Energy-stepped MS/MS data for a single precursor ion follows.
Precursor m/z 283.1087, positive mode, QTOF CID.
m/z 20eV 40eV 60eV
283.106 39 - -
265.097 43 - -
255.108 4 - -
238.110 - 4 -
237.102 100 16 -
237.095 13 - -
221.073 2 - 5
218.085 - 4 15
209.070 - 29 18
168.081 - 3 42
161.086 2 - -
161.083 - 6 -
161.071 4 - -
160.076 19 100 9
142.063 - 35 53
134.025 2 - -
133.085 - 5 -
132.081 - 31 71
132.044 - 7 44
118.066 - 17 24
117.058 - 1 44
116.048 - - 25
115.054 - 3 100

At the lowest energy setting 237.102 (C15H13N2O+) is the base peak; at the highest, 115.054 (C9H7+) is.
1. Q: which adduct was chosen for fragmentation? [M+H]+
2. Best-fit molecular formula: C16H14N2O3
3. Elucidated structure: CC1Cc2ccccc2N1C(=O)c1ccc(C(=O)O)nc1
